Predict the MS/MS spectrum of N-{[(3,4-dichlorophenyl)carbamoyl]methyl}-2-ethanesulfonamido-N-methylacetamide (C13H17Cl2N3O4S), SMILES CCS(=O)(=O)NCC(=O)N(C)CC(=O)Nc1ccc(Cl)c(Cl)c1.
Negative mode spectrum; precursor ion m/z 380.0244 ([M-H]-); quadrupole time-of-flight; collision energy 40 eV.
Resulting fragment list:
"m/z","I(rel)"
"93.0007","340"
"99.0555","80"
"125.0356","166"
"159.9726","950"
"216.9928","105"
"231.0096","999"
"259.0033","72"
"286.0138","78"
